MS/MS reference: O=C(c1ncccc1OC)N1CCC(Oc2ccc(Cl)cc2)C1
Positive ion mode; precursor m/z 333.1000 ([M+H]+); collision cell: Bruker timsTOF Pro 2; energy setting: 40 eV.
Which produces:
m/z 78.0347; 100 C5H4N+ | 108.0450; 86 C6H6NO+ | 136.0403; 34 C7H6NO2+
Collision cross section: 177.3
